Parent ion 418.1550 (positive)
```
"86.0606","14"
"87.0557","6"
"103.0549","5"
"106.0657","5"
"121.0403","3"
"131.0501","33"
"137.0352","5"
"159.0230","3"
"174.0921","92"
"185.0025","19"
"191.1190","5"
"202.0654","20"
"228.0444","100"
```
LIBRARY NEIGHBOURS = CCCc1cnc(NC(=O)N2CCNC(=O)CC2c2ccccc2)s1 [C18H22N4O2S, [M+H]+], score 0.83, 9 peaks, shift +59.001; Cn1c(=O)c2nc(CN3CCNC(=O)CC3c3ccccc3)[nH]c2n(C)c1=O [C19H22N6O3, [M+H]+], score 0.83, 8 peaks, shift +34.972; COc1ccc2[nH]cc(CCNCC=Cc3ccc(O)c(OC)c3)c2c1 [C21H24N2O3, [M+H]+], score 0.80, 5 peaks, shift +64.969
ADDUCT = [M+H]+
CANDIDATE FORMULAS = C19H23N5O4S (+1.6 ppm), C14H21ClF5N7 (+2.4 ppm), C17H22F3N5O2S (+7.4 ppm); 157 CHNOPSFCl formulas within 10 ppm
FORMULA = C19H23N5O4S
PRECURSOR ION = C19H24N5O4S+
FRAGMENTS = 191.1190 C11H15N2O+, 185.0025 C6H5N2O3S+, 174.0921 C11H12NO+, 137.0352 C6H5N2O2+, 131.0501 C9H7O+, 103.0549 C8H7+, 87.0557 C3H7N2O+, 86.0606 C4H8NO+
SMILES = c1cc(S(=O)(=O)N(C)C)cnc1NC(=O)N1CCNC(=O)CC1c1ccccc1
INSTRUMENT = Bruker timsTOF Pro 2
COLLISION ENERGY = 40 eV
CCS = 198.8
